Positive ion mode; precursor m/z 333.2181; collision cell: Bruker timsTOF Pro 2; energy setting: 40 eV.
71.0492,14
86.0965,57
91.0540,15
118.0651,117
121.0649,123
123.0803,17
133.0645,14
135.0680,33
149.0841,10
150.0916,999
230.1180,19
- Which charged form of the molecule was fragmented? [M+H]+
- Formula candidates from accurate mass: C19H28N2O3 (+2.5 ppm), C17H25FN6 (-5.0 ppm), C16H32N2O3S (-7.6 ppm), C16H29F5O (-9.1 ppm), C24H28O (-9.6 ppm); 19 CHNOPSFCl formulas within 10 ppm
- State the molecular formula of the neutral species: C19H28N2O3
- What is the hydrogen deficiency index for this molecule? 7
- Contained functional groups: amide, alcohol, methoxy, tertiary amine, benzene ring, piperidine
- Which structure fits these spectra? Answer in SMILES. COc1ccc(C(CNC(=O)C2(O)CCC2)N2CCCCC2)cc1
